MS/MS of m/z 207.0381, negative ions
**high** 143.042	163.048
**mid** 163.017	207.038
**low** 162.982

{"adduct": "[M-H]-", "formula": "C7H7F3N2O2", "fragments": "163.048 C6H6F3N2-; 143.042 C6H5F2N2-", "groups": "carboxylic acid; pyrazole; trifluoromethyl", "smiles": "Cc1cc(C(F)(F)F)nn1CC(=O)O", "instrument": "Orbitrap ID-X", "collision_energy": "NCE 15"}
